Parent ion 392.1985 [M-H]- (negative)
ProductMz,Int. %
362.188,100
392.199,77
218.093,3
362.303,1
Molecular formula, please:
C23H27N3O3
Which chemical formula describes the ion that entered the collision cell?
C23H26N3O3-
Interpreted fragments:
362.188 C22H24N3O2-
Structure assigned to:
5-{4-[3-(hydroxymethyl)-3-phenylpiperidin-1-yl]-4-oxobutyl}-2,3-dihydro-1H-1,3-benzodiazol-2-one
Assigned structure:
O=C(CCCc1ccc2[nH]c(=O)[nH]c2c1)N1CCCC(CO)(c2ccccc2)C1
MS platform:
Bruker timsTOF Pro 2
Collision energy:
20 eV
CCS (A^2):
191.9
